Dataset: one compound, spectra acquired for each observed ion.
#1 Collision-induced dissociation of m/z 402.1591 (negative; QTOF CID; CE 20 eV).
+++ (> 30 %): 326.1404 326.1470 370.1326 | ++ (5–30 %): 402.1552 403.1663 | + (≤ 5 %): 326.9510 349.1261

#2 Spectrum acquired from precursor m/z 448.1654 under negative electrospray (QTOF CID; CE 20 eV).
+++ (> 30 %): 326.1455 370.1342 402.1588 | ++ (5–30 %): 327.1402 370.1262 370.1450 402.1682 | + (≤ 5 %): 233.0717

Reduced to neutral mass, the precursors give 403.1664 from 402.1591 as [M-H]-, 403.1672 from 448.1654 as [M+HCOO]-.
Formula:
C21H26ClN3O3
Fragment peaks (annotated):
from the [M-H]- precursor, 370.1326 C20H21ClN3O2-, 326.1404 C19H21ClN3-
Putative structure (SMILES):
COC(=O)C1(NC(=O)Cc2c(C)nn(-c3ccc(Cl)cc3)c2C)CCCCC1
